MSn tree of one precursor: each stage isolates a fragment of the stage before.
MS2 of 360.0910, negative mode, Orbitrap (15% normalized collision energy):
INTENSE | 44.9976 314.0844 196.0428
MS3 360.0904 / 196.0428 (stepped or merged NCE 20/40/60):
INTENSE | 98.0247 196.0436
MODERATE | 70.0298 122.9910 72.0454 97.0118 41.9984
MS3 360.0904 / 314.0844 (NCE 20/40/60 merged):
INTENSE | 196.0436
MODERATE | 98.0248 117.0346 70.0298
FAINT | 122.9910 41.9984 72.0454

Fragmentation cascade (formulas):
C18H18NO5S-, minus C9H8O3 gives C9H10NO2S-
C18H18NO5S-, minus CH2O2 gives C17H16NO3S-
Adduct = [M+HCOO]-
Formula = C17H17NO3S
Smiles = CC(O)(CNC(=O)Cc1ccsc1)c1cc2ccccc2o1
